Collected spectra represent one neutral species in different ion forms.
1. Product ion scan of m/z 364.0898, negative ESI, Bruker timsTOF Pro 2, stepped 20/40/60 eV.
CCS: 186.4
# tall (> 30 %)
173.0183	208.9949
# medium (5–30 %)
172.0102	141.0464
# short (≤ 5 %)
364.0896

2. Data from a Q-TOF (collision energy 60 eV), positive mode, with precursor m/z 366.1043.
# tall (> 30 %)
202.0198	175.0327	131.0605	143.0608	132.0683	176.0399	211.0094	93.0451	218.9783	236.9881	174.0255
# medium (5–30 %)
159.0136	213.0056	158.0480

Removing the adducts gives 365.0971 from 364.0898 as [M-H]-, 365.0970 from 366.1043 as [M+H]+.
Which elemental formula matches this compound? C17H20ClN3O2S
Which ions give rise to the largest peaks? from the [M+H]+ precursor, 218.9783 C10H4ClN2S+, 211.0094 C9H8ClN2S+, 176.0399 C9H8N2S+, 175.0327 C9H7N2S+, 93.0451 C5H5N2+
Give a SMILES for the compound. O=C(Nc1cccnc1-c1ccc(Cl)s1)NC1CCC(CO)CC1
